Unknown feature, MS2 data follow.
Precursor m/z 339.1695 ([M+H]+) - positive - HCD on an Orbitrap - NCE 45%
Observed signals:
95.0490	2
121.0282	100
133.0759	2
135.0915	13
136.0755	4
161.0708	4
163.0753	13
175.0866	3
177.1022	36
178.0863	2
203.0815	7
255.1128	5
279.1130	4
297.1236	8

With [M+H]+ as the ion type, we get M = 339.1695 - 1.0073 = 338.1622.
How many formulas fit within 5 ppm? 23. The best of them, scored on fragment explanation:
C14H23N6O2P +0.6 ppm, 96%
C13H19FN8O2 +2.1 ppm, 96%
C20H22N2O3 -2.4 ppm, 100%
Fragment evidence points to C20H22N2O3; deviation -2.4 ppm, 11 rings plus double bonds.
Subformula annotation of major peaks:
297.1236 C17H17N2O3+, loss of propene (C3H6)
279.1130 C17H15N2O2+, loss of C3H8O
255.1128 C15H15N2O2+, loss of C5H8O
203.0815 C11H11N2O2+, loss of C9H12O
177.1022 C10H13N2O+, loss of C10H10O2
163.0753 C10H11O2+, loss of C10H12N2O
161.0708 C9H9N2O+, loss of C11H14O2
135.0915 C8H11N2+, loss of C12H12O3
121.0282 C7H5O2+, loss of C13H18N2O
Structural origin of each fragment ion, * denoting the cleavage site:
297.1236 *Oc1ccc(C(=O)Nc2ccc3c(c2)N(C(C)=O)CC3)cc1
279.1130 *c1ccc(C(=O)Nc2ccc3c(c2)N(C(C)=O)CC3)cc1
255.1128 *Oc1ccc(C(=O)Nc2ccc3c(c2)N(*)CC3)cc1
203.0815 *C(=O)Nc1ccc2c(c1)N(C(C)=O)CC2
Spectrum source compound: CC(=O)N1CCc2ccc(NC(=O)c3ccc(OC(C)C)cc3)cc21, C20H22N2O3.
